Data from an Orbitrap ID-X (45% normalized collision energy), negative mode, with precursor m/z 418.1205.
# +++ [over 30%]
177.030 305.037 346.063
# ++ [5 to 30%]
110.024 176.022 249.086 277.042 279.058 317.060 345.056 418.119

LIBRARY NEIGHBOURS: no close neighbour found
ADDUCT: [M-H]-
FORMULA: C20H19F2N3O5
PRECURSOR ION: C20H18F2N3O5-
FRAGMENTS: 249.086 C12H13N2O4-; 177.030 C8H5N2O3-; 176.022 C8H4N2O3-; 110.024 C5H4NO2-
CLASS: Organoheterocyclic compounds > Pyridines and derivatives > Pyridinecarboxylic acids and derivatives
NAME: Dolutegravir
SMILES: CC1CCOC2Cn3cc(C(=O)NCc4ccc(F)cc4F)c(=O)c(O)c3C(=O)N12
